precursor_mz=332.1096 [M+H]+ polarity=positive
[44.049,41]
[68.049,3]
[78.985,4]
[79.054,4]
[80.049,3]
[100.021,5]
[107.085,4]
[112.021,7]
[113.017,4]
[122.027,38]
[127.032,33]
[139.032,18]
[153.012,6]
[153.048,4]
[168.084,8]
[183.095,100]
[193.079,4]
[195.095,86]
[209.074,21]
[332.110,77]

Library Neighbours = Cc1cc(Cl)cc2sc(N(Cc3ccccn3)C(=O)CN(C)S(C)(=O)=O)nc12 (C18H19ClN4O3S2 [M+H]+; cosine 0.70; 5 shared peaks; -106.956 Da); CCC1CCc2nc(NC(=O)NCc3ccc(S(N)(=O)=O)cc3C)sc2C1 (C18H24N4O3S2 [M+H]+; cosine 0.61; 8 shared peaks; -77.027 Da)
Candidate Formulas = C13H21N3O3S2 (-0.3 ppm), C11H21ClF2N3O2P (-1.4 ppm), C12H21Cl2F2N3O (-2.0 ppm), C10H19F2N3O5S (+2.9 ppm), C13H24ClF2NS2 (+5.0 ppm); 33 CHNOPSFCl formulas within 5 ppm
Formula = C13H21N3O3S2
Fragments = 195.095 C10H15N2S+, 183.095 C9H15N2S+, 127.032 C5H7N2S+, 122.027 C3H8NO2S+, 44.049 C2H6N+
Groups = amide; sulfonamide; thiazole
Smiles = CCC1CCc2nc(NC(=O)CN(C)S(C)(=O)=O)sc2C1
Instrument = Orbitrap ID-X, MSn scans merged into one pseudo-MS2
Collision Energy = NCE 20/40/45/60 merged
